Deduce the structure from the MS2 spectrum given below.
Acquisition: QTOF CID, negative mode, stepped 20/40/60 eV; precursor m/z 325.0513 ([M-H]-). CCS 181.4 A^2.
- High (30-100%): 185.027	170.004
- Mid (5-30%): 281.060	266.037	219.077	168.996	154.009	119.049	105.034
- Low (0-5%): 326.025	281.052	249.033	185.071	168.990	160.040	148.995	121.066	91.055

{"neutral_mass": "326.0573", "precursor_ion": "C13H13N2O6S-", "fragments": "281.060 C12H13N2O4S-, 266.037 C11H10N2O4S-, 185.027 C8H9O3S-, 170.004 C7H6O3S-, 154.009 C7H6O2S-", "neutral_losses": "CO2 (carbon dioxide) to 281.060", "formula": "C13H14N2O6S", "groups": "carboxylic acid, methoxy, aniline nitrogen, sulfonamide, benzene ring", "name": "2-{4-methoxy-3-[(5-methyl-1,2-oxazol-4-yl)sulfamoyl]phenyl}acetic acid", "smiles": "COc1ccc(CC(=O)O)cc1S(=O)(=O)Nc1cnoc1C"}
